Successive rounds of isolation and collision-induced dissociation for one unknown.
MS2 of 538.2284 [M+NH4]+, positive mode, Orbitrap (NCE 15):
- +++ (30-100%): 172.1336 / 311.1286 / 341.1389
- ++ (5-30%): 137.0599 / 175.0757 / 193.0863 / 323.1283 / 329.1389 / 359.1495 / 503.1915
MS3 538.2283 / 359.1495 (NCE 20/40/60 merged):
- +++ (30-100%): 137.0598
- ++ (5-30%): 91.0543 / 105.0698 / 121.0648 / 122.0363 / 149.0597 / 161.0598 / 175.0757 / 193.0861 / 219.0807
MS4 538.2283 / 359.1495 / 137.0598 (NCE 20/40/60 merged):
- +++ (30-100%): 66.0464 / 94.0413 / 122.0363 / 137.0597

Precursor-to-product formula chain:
C26H36NO11+, minus C6H13NO5 gives C20H23O6+, minus C12H14O4 gives C8H9O2+
formula: C26H32O11
smiles: COc1cc(C2Oc3c(OC)cc(C=CCO)cc3C2CO)ccc1OC1OC(CO)C(O)C(O)C1O
name: Dehydrodiconiferyl alcohol 4-O-beta-D-glucopyranoside
reported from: Pedicularis torta, Pedicularis longiflora
